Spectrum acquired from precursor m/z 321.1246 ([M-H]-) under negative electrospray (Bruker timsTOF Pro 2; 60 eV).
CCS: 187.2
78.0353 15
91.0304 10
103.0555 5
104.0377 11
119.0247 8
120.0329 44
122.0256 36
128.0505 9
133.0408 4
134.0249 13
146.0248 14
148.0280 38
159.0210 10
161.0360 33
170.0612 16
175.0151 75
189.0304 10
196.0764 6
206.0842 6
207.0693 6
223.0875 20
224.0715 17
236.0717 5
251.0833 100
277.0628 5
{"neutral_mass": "322.1317", "formula": "C19H18N2O3", "fragments": "251.0833 C15H11N2O2-; 175.0151 C8H3N2O3-; 120.0329 C6H4N2O-", "smiles": "O=C1COc2cc(NC(=O)c3ccc(C4CCC4)cc3)ccc2N1", "name": "4-cyclobutyl-N-(3-oxo-3,4-dihydro-2H-1,4-benzoxazin-7-yl)benzamide"}
